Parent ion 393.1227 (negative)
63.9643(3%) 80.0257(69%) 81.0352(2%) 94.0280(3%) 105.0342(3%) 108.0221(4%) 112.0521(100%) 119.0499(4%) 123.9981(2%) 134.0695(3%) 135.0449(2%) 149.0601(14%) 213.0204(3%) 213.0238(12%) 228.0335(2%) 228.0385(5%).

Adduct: [M-H]-
Candidate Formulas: C23H17F3N2O (+1.7 ppm), C17H22N4O5S (-2.8 ppm), C10H24F2N6O4S2 (+7.9 ppm); 156 CHNOPSFCl formulas within 10 ppm
Formula: C17H22N4O5S
Fragments: 149.0601 C9H9O2-; 119.0499 C8H7O-; 112.0521 C4H6N3O-; 105.0342 C7H5O-; 80.0257 C3H2N3-
Groups: methoxy, sulfonamide, benzene ring
Smiles: COCc1nc2n(n1)CCCC2NS(=O)(=O)c1ccc2c(c1)OCCCO2
Instrument: Bruker timsTOF Pro 2
Collision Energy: 60 eV
Ccs: 192.1
